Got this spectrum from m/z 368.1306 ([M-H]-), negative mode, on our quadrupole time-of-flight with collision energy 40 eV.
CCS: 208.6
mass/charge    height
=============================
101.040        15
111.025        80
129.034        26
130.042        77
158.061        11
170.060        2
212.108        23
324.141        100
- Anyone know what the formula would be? C21H20FNO4
- Major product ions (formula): 324.141 C20H19FNO2-, 212.108 C14H14NO-, 158.061 C10H8NO-, 130.042 C9H6O-, 129.034 C9H5O-, 111.025 C6H4FO-, 101.040 C8H5-
- Translate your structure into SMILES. O=C(O)c1cc2cc(CN3CCC(Oc4ccc(F)cc4)CC3)ccc2o1
- Compound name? 5-{[4-(4-fluorophenoxy)piperidin-1-yl]methyl}-1-benzofuran-2-carboxylic acid
